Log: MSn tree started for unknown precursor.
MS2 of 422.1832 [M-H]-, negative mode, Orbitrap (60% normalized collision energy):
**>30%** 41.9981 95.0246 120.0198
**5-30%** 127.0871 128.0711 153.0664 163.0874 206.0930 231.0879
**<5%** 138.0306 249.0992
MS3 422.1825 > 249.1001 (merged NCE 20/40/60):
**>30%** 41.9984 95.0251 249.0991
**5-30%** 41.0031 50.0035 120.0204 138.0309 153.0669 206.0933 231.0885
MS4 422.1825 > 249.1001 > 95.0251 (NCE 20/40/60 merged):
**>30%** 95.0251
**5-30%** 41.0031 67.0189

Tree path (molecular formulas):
C22H24N5O4- -(C11H11NO)-> C11H13N4O3- -(C7H10N2O2)-> C4H3N2O-
From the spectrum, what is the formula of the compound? C22H25N5O4. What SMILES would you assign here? CC(=O)N1CCC(NC(=O)C2CCCCN2C(=O)c2ccc(=O)[nH]n2)c2ccccc21.
